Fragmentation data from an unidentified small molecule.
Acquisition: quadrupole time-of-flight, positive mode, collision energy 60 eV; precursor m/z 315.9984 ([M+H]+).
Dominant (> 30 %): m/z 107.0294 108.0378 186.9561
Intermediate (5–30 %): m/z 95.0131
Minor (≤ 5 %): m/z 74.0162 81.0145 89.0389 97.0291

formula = C12H11BrFNO3
smiles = O=C(O)C1(C(=O)NCc2cc(F)ccc2Br)CC1
